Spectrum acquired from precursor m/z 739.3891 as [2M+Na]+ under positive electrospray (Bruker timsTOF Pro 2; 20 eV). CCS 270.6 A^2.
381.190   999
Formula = C19H26N4O3
